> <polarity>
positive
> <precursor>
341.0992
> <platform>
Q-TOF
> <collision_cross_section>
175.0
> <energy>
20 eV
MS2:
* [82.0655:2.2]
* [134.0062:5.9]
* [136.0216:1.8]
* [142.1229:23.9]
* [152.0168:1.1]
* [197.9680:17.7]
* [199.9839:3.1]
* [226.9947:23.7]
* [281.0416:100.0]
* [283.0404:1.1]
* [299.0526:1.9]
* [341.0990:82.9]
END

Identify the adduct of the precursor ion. [M+H]+
Possible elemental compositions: C15H12N6O4 (-0.2 ppm), C15H17F5OS (-0.3 ppm), C15H20N2O3S2 (+1.1 ppm), C13H11F3N6O2 (+7.0 ppm), C13H19F2O6P (+9.4 ppm); 93 CHNOPSFCl formulas within 10 ppm
Chemical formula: C15H20N2O3S2
Inferred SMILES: n1cc(S(=O)(=O)N2CCCC(OCCC)C2)cc2sccc12
Can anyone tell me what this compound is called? 3-propoxy-1-{thieno[3,2-b]pyridine-6-sulfonyl}piperidine
